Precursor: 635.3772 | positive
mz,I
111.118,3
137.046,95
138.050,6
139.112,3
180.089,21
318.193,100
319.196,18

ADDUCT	[2M+H]+
NEUTRAL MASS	317.1852
FORMULA	C16H23N5O2
SMILES	n1nc2c(=O)[nH]ccn2c1C(C)NC(=O)CC1CCCCC1C
INSTRUMENT	Bruker timsTOF Pro 2
COLLISION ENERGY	60 eV
CCS	254.9
